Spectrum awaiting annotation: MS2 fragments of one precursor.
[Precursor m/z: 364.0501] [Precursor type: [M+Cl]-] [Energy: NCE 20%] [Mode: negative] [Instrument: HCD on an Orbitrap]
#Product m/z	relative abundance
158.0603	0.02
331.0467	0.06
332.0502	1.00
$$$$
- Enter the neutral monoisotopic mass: 329.0810
- Predicted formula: C14H14F3N3OS
- RDB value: 8
- Which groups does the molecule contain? amide; thiophene; pyrazole; trifluoromethyl
- Elucidated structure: O=C(NCCn1nc(C(F)(F)F)cc1C1CC1)c1ccsc1
